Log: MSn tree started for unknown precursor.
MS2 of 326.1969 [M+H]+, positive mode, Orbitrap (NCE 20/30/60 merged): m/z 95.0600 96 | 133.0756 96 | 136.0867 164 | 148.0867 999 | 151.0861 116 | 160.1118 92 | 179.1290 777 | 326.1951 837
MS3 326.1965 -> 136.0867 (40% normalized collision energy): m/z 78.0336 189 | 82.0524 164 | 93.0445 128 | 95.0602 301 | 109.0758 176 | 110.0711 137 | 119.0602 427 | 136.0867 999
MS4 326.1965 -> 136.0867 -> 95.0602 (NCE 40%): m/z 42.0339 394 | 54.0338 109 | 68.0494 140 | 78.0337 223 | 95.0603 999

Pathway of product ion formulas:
C18H24N5O+ -(C11H14N2O)-> C7H10N3+ -(C2H3N)-> C5H7N2+
1. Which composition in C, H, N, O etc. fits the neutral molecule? C18H23N5O
2. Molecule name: 1-(3,5-dimethylphenyl)-3-methyl-3-[1-(6-methylpyridazin-3-yl)azetidin-3-yl]urea
3. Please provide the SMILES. C(=O)(Nc1cc(C)cc(C)c1)N(C)C1CN(c2ccc(C)nn2)C1
